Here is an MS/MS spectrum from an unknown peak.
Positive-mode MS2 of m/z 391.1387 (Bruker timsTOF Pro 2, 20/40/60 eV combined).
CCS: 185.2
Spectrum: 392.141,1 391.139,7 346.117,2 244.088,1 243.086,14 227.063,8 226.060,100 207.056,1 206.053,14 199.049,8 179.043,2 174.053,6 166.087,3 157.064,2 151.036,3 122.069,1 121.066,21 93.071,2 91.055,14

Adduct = [M+H]+
Neutral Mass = 390.1304
Precursor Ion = C19H18F3N4O2+
Fragments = 243.086 C10H10F3N4+, 226.060 C10H7F3N3+, 174.053 C8H7F3N+
Formula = C19H17F3N4O2
Rdbe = 12
Groups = amide; methoxy; benzene ring; trifluoromethyl
Smiles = COc1ccccc1CC(=O)NC(c1cccc(C(F)(F)F)c1)c1nnc[nH]1
